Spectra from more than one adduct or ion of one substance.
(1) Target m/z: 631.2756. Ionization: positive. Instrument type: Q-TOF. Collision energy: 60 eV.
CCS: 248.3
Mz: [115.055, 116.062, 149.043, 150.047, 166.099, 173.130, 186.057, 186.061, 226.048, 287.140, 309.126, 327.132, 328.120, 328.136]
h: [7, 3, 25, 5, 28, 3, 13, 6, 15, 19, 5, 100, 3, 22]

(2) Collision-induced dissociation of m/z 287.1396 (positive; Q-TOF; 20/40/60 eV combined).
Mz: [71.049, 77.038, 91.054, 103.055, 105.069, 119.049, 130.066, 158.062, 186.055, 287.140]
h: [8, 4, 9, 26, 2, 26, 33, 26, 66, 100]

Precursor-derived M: 304.1432 from 631.2756 as [2M+Na]+, 304.1429 from 287.1396 as [M+H-H2O]+.
Formula: C16H20N2O4
Fragments: from the [2M+Na]+ precursor, 327.132 C16H20N2NaO4+, 186.057 C11H8NO2+
Smiles: COCC(O)CN(C)C(=O)c1ncoc1-c1ccc(C)cc1
